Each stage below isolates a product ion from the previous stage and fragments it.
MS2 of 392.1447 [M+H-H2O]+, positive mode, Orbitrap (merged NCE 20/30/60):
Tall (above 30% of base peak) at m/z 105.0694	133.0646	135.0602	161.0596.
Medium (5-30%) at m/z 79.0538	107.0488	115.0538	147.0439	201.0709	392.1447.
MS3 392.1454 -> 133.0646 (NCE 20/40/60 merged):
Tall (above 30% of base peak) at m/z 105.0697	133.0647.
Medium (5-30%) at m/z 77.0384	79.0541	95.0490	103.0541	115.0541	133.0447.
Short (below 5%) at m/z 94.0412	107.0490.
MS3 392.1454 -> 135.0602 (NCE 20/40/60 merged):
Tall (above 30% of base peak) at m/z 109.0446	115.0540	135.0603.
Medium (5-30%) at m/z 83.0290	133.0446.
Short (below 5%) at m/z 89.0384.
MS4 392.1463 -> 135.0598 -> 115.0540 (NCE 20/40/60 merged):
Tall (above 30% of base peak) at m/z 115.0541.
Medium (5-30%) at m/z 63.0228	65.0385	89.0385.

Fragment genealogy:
C24H20F2NO2+ -(C15H11F2NO)-> C9H9O+
C24H20F2NO2+ -(C15H12FNO2)-> C9H8F+ -(FH)-> C9H7+
{"formula": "C24H21F2NO3", "class": "Lactams / Beta lactams", "name": "Ezetimibe", "smiles": "O=C1C(CCC(O)c2ccc(F)cc2)C(c2ccc(O)cc2)N1c1ccc(F)cc1"}
